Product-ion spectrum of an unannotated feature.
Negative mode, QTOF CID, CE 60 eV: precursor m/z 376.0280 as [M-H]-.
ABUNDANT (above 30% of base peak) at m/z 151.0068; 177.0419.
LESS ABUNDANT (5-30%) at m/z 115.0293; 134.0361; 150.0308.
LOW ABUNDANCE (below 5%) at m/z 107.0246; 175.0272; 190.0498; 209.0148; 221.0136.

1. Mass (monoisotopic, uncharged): 377.0349
2. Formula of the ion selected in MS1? C15H11ClN5O3S-
3. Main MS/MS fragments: 209.0148 C7H5N4O2S-; 177.0419 C7H5N4O2-
4. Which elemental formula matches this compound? C15H12ClN5O3S
5. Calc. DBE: 12
6. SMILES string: Cc1nc2c(=O)[nH]c(SCC(=O)Nc3cccc(Cl)c3)nc2nc1O
